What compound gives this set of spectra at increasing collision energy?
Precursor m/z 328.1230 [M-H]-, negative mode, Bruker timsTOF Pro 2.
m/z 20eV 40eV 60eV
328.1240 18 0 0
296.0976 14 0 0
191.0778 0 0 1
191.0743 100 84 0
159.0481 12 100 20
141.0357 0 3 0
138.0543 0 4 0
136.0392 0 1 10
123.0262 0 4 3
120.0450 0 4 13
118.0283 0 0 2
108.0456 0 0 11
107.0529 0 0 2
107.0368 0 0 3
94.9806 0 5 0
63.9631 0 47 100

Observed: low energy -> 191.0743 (C8H15O3S-) base peak; high energy -> 63.9631 (O2S-) base peak.
Fragments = 296.0976 C14H18NO4S-; 191.0743 C8H15O3S-; 159.0481 C7H11O2S-; 136.0392 C7H6NO2-; 120.0450 C7H6NO-; 108.0456 C6H6NO-; 63.9631 O2S-
Formula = C15H23NO5S
Smiles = COC(CS(=O)(=O)Nc1c(O)cccc1CO)C1CCCC1
